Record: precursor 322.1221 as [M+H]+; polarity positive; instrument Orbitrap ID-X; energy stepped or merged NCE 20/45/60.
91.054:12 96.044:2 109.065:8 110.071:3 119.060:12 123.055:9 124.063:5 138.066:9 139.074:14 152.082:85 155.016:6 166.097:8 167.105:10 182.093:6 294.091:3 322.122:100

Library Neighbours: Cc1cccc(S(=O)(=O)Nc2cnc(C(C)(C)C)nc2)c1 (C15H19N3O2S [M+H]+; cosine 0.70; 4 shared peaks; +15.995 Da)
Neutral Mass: 321.1147
Formula: C15H19N3O3S
Fragments: 152.082 C7H10N3O+, 139.074 C6H9N3O+, 119.060 C7H7N2+
Groups: methoxy, sulfonamide, benzene ring, pyrimidine
Smiles: CCN(c1nc(C)cc(OC)n1)S(=O)(=O)c1ccc(C)cc1
